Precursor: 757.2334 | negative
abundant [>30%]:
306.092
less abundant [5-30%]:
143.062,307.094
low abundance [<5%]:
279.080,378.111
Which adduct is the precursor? [2M-H]-. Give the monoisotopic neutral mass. 379.1202. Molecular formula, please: C17H21N3O5S. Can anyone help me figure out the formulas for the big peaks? 306.092 C14H16N3O3S-; 143.062 C9H7N2-. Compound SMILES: O=C(O)CCN(C1CCOCC1)S(=O)(=O)c1cnn(-c2ccccc2)c1. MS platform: Bruker timsTOF Pro 2. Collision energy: 60 eV. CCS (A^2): 252.3.
